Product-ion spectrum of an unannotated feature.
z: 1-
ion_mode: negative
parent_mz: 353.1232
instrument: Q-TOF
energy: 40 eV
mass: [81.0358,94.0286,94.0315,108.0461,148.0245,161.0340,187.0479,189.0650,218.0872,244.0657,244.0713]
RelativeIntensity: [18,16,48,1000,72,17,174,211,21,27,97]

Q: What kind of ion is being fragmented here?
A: [M-H]-
Q: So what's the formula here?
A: C16H17F3N4O2
Q: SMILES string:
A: C1Cc2nc(C(F)(F)F)cn2CC1CNC(=O)Cn1ccccc1=O
